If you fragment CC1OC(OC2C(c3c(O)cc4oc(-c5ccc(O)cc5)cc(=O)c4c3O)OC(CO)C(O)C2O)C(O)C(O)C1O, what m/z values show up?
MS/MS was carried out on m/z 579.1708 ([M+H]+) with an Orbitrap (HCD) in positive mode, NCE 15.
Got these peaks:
m/z 433.1132[100](C21H21O10+) 415.1030[16](C21H19O9+) 313.0708[9](C17H13O6+) 579.1714[9](C27H31O14+) 367.0811[3](C20H15O7+) 85.0280[3](C4H5O2+) 129.0541[2](C6H9O3+) 397.0919[2](C21H17O8+).
